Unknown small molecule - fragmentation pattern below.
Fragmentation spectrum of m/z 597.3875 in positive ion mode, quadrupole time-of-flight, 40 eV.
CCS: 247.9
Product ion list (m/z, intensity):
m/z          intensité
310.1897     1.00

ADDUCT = [2M+Na]+
NEUTRAL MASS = 287.1998
PRECURSOR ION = C34H50N6NaO2+
FRAGMENTS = 310.1897 C17H25N3NaO+
FORMULA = C17H25N3O
RDBE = 7
GROUPS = amide, secondary amine, pyridine
NAME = N-[2-(3,5-dimethylpyridin-2-yl)ethyl]-2-azaspiro[3.4]octane-1-carboxamide
SMILES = Cc1cnc(CCNC(=O)C2NCC23CCCC3)c(C)c1
